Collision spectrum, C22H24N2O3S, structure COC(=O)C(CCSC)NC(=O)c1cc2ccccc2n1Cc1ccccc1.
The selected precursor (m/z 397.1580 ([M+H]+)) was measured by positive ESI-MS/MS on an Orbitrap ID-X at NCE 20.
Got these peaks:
91.0543 3
114.0549 2
162.0584 6
208.1122 15
234.0912 100
259.1076 11
